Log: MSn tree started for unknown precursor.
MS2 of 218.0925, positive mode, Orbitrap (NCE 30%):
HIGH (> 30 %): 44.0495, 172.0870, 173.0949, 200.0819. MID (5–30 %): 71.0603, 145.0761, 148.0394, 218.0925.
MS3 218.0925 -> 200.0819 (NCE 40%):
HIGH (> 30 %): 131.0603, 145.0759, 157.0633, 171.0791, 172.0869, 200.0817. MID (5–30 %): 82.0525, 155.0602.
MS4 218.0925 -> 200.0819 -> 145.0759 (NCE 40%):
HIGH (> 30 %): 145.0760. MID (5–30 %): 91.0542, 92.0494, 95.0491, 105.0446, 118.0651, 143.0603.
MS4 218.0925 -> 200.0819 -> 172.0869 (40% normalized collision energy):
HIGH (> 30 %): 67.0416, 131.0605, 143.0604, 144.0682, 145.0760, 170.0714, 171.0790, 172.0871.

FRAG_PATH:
C11H12N3O2+ -(H2O)-> C11H10N3O+ -(C2HNO)-> C9H9N2+
C11H12N3O2+ -(H2O)-> C11H10N3O+ -(CO)-> C10H10N3+
- In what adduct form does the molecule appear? [M+H]+
- Candidate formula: C11H11N3O2
- In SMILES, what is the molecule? Cn1cc(Nc2cccc(C(=O)O)c2)cn1
